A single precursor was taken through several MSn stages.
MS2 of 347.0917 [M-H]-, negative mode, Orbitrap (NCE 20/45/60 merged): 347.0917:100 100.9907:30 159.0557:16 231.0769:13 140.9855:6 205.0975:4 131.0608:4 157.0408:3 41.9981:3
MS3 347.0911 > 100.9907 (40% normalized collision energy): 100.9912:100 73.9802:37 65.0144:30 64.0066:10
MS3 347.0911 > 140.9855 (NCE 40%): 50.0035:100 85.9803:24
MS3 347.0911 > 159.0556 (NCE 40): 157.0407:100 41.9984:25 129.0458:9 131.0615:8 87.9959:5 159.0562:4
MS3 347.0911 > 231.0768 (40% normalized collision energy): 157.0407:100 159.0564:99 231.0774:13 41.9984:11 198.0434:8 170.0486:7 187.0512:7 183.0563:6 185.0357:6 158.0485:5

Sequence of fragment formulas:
C16H16ClN4O3- -(C13H14N2O3)-> C3H2ClN2-
C16H16ClN4O3- -(C11H14N2O2)-> C5H2ClN2O-
C16H16ClN4O3- -(C7H9ClN2O2)-> C9H7N2O-
C16H16ClN4O3- -(C4H5ClN2)-> C12H11N2O3-
1. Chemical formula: C16H17ClN4O3
2. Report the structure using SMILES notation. COCC(=O)N1CCc2cc(NC(=O)Cn3cc(Cl)cn3)ccc21
